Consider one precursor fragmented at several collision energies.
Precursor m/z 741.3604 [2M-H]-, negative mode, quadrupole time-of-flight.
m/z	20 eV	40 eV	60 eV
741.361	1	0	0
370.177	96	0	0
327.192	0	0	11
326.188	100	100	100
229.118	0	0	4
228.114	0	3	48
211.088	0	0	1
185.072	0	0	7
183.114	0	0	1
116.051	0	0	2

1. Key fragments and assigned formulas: 370.177 C20H24N3O4-, 326.188 C19H24N3O2-, 228.114 C13H14N3O-
2. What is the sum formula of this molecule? C20H25N3O4
3. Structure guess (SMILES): CC(C)(C)C(C(=O)O)C(=O)N1CCN(C(=O)c2cc3ccccc3[nH]2)CC1
